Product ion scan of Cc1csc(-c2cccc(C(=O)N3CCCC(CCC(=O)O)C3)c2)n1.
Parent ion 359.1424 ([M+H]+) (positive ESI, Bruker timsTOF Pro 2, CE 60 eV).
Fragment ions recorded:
Intense [over 30%]: 174.0379
Moderate [5 to 30%]: 147.0270,202.0327
Faint [up to 5%]: 130.0658,140.0502,159.0143,173.0302
CCS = 182.8
